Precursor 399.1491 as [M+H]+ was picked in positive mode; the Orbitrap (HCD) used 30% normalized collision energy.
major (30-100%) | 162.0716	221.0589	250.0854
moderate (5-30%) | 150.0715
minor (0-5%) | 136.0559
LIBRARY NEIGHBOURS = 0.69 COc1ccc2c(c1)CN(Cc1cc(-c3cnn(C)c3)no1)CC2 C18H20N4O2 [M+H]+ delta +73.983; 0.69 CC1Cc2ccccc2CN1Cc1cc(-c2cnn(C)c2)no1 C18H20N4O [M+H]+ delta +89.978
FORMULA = C20H19F5N2O
FRAGMENTS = 250.0854 C11H12F4NO+; 221.0589 C10H9F4O+; 162.0716 C10H9FN+; 150.0715 C9H9FN+
CLASS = Organoheterocyclic compounds > Indoles and derivatives > Tryptamines and derivatives
SMILES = c1c(CNCCc2c[nH]c3cc(F)ccc23)cccc1OCC(F)(F)C(F)F
NAME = Idalopirdine
